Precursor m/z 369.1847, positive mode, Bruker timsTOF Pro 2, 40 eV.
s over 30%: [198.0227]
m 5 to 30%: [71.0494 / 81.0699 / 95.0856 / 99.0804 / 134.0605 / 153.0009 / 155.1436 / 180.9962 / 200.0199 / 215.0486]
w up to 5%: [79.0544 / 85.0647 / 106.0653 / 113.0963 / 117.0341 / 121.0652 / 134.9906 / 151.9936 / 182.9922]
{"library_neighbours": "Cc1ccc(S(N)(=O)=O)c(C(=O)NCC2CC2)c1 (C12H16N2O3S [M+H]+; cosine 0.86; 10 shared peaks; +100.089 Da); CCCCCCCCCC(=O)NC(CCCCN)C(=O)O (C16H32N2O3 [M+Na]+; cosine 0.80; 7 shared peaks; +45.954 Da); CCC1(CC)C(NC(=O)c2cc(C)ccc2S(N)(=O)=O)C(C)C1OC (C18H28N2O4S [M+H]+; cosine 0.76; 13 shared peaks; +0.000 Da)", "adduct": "[M+H]+", "candidate_formulas": "C26H24O2 (-0.6 ppm), C18H28N2O4S (+1.2 ppm), C21H24F4O (+3.0 ppm), C11H25FN8O3S (+5.4 ppm), C17H27F3O5 (-9.9 ppm); 64 CHNOPSFCl formulas within 10 ppm", "formula": "C18H28N2O4S", "precursor_ion": "C18H29N2O4S+", "rdbe": "6", "smiles": "Cc1ccc(C(=O)NCC2CCCOC2C(C)(C)C)cc1S(N)(=O)=O"}
